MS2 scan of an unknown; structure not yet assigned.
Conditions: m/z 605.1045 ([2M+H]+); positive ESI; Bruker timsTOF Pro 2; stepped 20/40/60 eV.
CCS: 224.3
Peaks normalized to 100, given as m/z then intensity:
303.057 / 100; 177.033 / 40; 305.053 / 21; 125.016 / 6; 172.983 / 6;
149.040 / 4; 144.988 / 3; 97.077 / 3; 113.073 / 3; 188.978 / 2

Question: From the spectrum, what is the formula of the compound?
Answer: C12H15ClN2O3S
Question: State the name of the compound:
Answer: 2-chloro-6-methyl-N-[(3S)-2-oxopiperidin-3-yl]benzene-1-sulfonamide
Question: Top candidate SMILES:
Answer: c1(S(=O)(=O)NC2CCCNC2=O)c(C)cccc1Cl
